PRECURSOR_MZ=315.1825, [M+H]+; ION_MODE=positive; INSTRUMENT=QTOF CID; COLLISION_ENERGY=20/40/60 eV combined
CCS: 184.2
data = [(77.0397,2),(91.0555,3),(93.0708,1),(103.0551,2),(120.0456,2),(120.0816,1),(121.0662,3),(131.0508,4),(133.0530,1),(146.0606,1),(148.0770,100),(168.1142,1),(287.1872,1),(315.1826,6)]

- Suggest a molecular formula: C17H22N4O2
- Indicative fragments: 91.0555 = benzyl/tropylium
- Give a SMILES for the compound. CC(C)Cn1cc(NC(=O)C2NCCOc3ccccc32)cn1
- Name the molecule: N-[1-(2-methylpropyl)-1H-pyrazol-4-yl]-2,3,4,5-tetrahydro-1,4-benzoxazepine-5-carboxamide
